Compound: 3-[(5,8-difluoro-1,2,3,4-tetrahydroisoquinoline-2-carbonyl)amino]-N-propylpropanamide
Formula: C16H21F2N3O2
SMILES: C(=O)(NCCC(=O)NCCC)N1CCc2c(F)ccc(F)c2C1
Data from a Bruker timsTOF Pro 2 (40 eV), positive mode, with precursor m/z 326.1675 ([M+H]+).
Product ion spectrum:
strong (>30%): 153.0518 170.0783 196.0574
medium (5-30%): 98.0242 114.0916 133.0460 157.0976 178.0468
weak (<5%): 70.0292 86.0603 115.0501 127.0354 141.0519 148.0564 150.0716 151.0364
CCS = 180.7
